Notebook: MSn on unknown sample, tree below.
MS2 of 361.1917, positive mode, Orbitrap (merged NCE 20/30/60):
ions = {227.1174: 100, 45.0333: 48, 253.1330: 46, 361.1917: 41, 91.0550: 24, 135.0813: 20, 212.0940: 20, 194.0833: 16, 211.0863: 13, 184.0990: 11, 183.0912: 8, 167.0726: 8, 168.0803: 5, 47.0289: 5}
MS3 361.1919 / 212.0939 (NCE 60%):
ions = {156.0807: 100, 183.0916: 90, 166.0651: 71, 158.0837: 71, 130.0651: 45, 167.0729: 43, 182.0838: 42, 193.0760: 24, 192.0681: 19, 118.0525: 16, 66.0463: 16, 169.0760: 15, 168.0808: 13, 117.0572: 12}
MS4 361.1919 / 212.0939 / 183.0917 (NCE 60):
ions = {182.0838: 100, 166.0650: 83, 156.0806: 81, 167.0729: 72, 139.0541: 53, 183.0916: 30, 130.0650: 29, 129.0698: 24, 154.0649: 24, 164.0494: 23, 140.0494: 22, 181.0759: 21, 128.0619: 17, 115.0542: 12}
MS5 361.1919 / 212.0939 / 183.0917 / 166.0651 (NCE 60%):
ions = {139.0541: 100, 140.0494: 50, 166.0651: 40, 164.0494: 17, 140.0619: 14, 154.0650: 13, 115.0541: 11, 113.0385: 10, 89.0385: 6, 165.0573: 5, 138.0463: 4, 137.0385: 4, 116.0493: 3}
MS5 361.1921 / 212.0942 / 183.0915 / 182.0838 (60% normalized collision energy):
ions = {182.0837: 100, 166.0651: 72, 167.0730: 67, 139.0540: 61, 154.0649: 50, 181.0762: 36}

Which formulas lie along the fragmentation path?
C20H26FN2O3+, minus C7H14FO2 gives C13H12N2O+, minus CHO gives C12H11N2+, minus H3N gives C12H8N+
C20H26FN2O3+, minus C7H14FO2 gives C13H12N2O+, minus CHO gives C12H11N2+, minus H gives C12H10N2+
1. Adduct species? [M+H]+
2. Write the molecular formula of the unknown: C20H25FN2O3
3. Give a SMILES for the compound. CNc1ccc(C=Cc2ccc(OCCOCCOCCF)nc2)cc1
4. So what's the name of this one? Flobetapir
